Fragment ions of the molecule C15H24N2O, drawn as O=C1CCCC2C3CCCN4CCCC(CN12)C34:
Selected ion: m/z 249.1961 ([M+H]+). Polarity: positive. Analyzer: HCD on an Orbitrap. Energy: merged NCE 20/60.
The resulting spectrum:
84.081, 2 = C5H10N+
96.081, 3 = C6H10N+
98.060, 3 = C5H8NO+
110.096, 4 = C7H12N+
112.076, 3 = C6H10NO+
148.112, 12 = C10H14N+
150.128, 5 = C10H16N+
176.107, 4 = C11H14NO+
247.180, 3
249.196, 100 = C15H25N2O+
